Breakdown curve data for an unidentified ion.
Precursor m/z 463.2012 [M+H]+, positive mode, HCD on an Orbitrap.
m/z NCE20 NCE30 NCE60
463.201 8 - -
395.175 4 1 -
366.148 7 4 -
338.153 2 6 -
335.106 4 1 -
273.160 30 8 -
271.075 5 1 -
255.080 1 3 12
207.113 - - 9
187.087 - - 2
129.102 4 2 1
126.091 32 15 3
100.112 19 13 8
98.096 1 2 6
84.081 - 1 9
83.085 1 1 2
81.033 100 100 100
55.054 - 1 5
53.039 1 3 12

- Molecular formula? C22H30N4O5S
- Record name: 1-{[5-(AZEPANE-1-CARBONYL)-1H-PYRROL-3-YL]SULFONYL}-N-[(FURAN-2-YL)METHYL]PIPERIDINE-3-CARBOXAMIDE
- Candidate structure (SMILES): C1(C(=O)NCc2ccco2)CCCN(S(=O)(=O)c2c[nH]c(C(=O)N3CCCCCC3)c2)C1
